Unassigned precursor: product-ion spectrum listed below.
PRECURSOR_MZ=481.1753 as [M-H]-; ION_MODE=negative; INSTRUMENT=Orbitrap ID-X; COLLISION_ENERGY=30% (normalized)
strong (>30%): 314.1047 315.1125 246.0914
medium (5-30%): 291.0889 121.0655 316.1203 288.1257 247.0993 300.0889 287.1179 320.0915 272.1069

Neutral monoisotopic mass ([M-H]-): 481.1753 + 1.0073 = 482.1826 Da
160 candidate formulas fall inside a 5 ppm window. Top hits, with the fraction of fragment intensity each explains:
C22H23FN8O4 -0.1 ppm, 100%
C23H27N6O4P -1.2 ppm, 100%
C29H26N2O5 -3.3 ppm, 100%
Equal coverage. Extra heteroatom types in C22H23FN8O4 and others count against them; C29H26N2O5 stands (-3.3 ppm, RDBE 18).
Sub-formulas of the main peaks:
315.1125 C20H15N2O2-, loss of C9H10O3
291.0889 C18H13NO3-, loss of C11H12NO2
287.1179 C19H15N2O-, loss of C10H10O4
246.0914 C17H12NO-, loss of C12H13NO4
121.0655 C8H9O-, loss of C21H16N2O4
Q: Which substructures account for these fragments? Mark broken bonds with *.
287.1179 *Nc1c(C)noc1-c1ccc(-c2ccc(C3(*)CC3)cc2)cc1
121.0655 *OC(C)c1ccccc1
ID: Cc1noc(-c2ccc(-c3ccc(C4(C(=O)O)CC4)cc3)cc2)c1NC(=O)OC(C)c1ccccc1  FORMULA: C29H26N2O5
